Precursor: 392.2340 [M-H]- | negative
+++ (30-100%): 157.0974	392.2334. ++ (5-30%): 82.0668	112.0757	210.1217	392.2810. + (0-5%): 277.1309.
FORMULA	C24H31N3O2
FRAGMENTS	277.1309 C18H17N2O-, 210.1217 C10H16N3O2-, 157.0974 C7H13N2O2-, 112.0757 C6H10NO-, 82.0668 C5H8N-
SMILES	C(c1ccccc1)N1CC(NC(=O)N2CCCC2CCO)C(c2ccccc2)C1
INSTRUMENT	Bruker timsTOF Pro 2
COLLISION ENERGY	stepped 20/40/60 eV
CCS	204.4
